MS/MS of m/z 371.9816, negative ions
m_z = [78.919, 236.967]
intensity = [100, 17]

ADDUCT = [M-H]-
FORMULA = C16H12BrN3OS
DIAGNOSTIC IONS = 78.919 = bromide
SMILES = c1(NC(=O)c2ccc(C)cc2Br)nc(-c2ccccc2)ns1
INSTRUMENT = Bruker timsTOF Pro 2
COLLISION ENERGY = 60 eV
CCS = 181.6
